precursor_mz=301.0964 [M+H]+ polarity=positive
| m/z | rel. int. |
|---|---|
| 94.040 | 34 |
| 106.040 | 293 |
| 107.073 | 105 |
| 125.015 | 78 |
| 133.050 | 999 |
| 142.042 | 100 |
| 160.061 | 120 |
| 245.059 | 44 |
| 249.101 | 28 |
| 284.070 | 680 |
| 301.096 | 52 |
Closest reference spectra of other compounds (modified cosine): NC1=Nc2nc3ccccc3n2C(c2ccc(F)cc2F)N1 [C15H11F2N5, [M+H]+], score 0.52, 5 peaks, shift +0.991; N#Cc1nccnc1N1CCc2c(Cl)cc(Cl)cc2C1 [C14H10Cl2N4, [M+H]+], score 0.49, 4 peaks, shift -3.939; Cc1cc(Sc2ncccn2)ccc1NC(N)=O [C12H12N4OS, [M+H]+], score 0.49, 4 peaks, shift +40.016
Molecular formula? C14H13ClN6
Assign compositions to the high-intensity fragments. 284.070 C14H11ClN5+, 160.061 C7H6N5+, 133.050 C6H5N4+
Diagnostic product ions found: 125.015 = chlorobenzyl
Structure, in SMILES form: CNc1nc(Nc2ccc(C)c(Cl)c2)c2nccnc2n1
Instrument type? Orbitrap ID-X
CE: 60% (normalized)
